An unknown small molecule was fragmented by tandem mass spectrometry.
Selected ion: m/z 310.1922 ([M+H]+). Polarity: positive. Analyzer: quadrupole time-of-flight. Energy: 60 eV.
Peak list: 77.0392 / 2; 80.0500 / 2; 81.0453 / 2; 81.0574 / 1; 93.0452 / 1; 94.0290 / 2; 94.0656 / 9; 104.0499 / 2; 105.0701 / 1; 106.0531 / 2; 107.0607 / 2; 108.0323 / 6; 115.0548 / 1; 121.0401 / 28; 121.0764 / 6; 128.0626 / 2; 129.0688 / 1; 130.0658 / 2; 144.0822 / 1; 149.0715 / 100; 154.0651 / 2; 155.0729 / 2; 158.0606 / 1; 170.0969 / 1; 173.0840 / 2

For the [M+H]+ case the neutral comes to 310.1922 - 1.0073 = 309.1849 Da.
The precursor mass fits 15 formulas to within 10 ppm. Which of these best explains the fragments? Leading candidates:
C16H24FN3O2 -1.1 ppm, 96%
C11H25ClFN7 +1.7 ppm, 61%
C19H23N3O +2.6 ppm, 97%
C16H27N3OS -8.3 ppm, 95%
Selected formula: C19H23N3O (error +2.6 ppm, RDBE 10).
Going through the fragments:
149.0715 C8H9N2O+, loss of C11H15N
121.0764 C7H9N2+, loss of C12H15NO
121.0401 C6H5N2O+, loss of C13H19N
108.0323 C5H4N2O+, loss of C14H20N
The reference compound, Cc1cc(C)c2c(c1)CCN(C(=O)c1cnn3c1CCCC3)C2, has the formula C19H23N3O.
